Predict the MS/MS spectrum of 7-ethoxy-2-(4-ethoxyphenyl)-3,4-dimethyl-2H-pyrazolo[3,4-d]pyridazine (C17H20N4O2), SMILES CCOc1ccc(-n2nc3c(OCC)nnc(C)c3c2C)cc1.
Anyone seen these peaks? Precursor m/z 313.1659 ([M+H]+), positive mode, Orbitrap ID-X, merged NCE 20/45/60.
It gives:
ions:
- {m_z: 313.1659, i: 1.000, ion: "C17H21N4O2+"}
- {m_z: 285.1345, i: 0.782, ion: "C15H17N4O2+"}
- {m_z: 257.1030, i: 0.333, ion: "C13H13N4O2+"}
- {m_z: 256.0953, i: 0.134, ion: "C13H12N4O2+"}
- {m_z: 228.1004, i: 0.031}
- {m_z: 212.0818, i: 0.176}
- {m_z: 171.0551, i: 0.032}
- {m_z: 134.0597, i: 0.031}
